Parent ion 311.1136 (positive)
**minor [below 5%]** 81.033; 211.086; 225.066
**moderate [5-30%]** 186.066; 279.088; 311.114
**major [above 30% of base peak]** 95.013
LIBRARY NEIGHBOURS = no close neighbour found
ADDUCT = [M+H]+
FORMULA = C16H14N4O3
FRAGMENTS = 279.088 C15H11N4O2+
RDBE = 12
SMILES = COCc1nc2ccccc2n1Cc1noc(-c2ccco2)n1
INSTRUMENT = Orbitrap ID-X
COLLISION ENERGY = NCE 30%
